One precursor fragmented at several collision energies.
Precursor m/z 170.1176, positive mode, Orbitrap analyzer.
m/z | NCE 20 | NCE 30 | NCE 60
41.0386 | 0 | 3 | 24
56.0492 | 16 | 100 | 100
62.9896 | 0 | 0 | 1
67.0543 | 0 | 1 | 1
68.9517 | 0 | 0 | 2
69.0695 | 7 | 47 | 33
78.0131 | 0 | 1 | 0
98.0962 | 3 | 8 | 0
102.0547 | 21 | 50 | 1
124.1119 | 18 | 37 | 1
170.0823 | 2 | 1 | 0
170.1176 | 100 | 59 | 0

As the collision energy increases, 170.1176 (C9H16NO2+) gives way to 56.0492 (C3H6N+) as the dominant ion.
Q: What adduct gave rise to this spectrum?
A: [M+H]+
Q: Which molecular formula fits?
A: C9H15NO2
Q: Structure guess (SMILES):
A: O=C(O)C1CCN1C1CCCC1
